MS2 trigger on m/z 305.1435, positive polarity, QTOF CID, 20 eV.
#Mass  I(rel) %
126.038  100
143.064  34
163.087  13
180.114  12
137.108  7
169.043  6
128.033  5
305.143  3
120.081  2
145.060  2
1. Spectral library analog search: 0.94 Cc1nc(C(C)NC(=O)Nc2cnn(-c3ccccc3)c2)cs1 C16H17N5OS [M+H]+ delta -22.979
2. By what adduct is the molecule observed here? [M+H]+
3. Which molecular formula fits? C15H20N4OS
4. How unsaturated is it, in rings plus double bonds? 8
5. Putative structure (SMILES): CCC(NC(=O)NC(C)(C)c1nccs1)c1ccncc1
